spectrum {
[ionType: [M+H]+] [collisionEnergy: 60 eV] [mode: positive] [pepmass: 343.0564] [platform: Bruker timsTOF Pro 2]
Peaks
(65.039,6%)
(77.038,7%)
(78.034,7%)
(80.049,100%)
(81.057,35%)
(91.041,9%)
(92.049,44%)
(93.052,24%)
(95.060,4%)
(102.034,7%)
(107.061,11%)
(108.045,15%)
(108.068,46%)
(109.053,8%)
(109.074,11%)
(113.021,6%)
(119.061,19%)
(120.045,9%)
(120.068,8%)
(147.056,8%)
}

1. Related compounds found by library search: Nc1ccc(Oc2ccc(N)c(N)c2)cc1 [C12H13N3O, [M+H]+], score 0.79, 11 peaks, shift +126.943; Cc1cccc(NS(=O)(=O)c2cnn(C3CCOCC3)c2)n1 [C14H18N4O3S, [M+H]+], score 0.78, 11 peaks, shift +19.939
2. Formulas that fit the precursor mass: C16H10N2O7 (+0.9 ppm), C14H12F2N2O4S (+1.6 ppm), C14H15FN2O3S2 (-4.9 ppm), C15H13F2O5P (+6.6 ppm), C8H17ClF2N2O6S (+8.0 ppm); 127 CHNOPSFCl formulas within 10 ppm
3. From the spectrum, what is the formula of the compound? C14H12F2N2O4S
4. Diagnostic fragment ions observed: 77.038 = phenyl
5. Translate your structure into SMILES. O=C(CO)Nc1cccc(NS(=O)(=O)c2ccc(F)c(F)c2)c1
